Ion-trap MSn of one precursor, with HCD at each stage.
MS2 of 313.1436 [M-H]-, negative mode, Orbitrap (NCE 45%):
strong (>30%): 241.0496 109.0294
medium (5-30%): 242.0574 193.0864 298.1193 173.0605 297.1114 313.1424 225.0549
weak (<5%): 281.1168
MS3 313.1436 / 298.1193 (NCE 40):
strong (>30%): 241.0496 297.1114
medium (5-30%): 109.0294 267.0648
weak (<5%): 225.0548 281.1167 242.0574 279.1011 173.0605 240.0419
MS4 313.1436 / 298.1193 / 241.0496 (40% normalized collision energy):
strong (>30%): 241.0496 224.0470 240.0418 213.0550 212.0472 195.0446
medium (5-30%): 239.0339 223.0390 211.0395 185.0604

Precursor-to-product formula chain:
C19H21O4-, minus CH3 gives C18H18O4-, minus C4H9 gives C14H9O4-
- Identify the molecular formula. C19H22O4
- Candidate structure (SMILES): COc1cc2c(cc1O)C(c1ccc(O)c(O)c1)C(C)C(C)C2
- Identify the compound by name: (+)-(7'S,8S,8'S)-3',4,4'-trihydroxy-5-methoxy-2,7'-cyclolignan
- Which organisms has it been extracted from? Machilus robusta
